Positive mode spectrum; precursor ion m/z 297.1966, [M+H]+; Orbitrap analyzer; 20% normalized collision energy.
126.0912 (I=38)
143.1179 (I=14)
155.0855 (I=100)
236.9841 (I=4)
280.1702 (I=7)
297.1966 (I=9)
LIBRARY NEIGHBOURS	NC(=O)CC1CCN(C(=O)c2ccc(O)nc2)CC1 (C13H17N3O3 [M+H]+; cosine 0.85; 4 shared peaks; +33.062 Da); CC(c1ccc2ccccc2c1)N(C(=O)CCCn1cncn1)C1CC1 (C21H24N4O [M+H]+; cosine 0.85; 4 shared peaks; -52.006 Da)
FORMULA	C19H24N2O
FRAGMENTS	155.0855 C12H11+; 143.1179 C7H15N2O+; 126.0912 C7H12NO+
GROUPS	amide; primary amine; benzene ring
SMILES	C(=O)(NC(C)c1cccc2ccccc12)C1CCCC1CN
